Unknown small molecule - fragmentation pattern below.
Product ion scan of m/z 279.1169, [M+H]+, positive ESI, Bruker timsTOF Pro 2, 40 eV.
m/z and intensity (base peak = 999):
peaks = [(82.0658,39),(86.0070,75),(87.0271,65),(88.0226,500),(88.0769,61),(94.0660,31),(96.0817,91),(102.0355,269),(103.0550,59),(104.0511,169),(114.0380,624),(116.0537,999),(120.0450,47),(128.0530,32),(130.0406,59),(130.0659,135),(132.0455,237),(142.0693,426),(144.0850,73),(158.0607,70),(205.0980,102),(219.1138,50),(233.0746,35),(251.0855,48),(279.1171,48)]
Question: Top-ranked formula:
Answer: C14H18N2O2S
Question: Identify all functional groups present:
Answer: alcohol; tertiary amine; nitrile; thioether; benzene ring
Question: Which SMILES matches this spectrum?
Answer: N#Cc1ccc(OCC(O)CN2CCSCC2)cc1
Question: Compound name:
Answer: 4-[2-hydroxy-3-(thiomorpholin-4-yl)propoxy]benzonitrile
